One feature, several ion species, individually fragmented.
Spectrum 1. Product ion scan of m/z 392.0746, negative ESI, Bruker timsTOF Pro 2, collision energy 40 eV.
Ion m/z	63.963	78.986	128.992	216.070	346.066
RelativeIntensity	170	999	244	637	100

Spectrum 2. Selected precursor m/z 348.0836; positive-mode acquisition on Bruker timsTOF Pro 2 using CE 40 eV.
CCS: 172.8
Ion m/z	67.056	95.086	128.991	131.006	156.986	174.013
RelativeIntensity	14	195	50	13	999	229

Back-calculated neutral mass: 347.0764 from 392.0746 as [M+HCOO]-; 347.0763 from 348.0836 as [M+H]+.
Which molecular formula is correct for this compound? C15H19ClFNO3S
What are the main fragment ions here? from the [M+H]+ precursor, 156.986 C7H3ClFO+, 128.991 C6H3ClF+, 95.086 C7H11+
Putative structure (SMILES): CS(=O)(=O)CC1CCC(NC(=O)c2ccc(F)cc2Cl)CC1
Identified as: 2-chloro-4-fluoro-N-[4-(methanesulfonylmethyl)cyclohexyl]benzamide
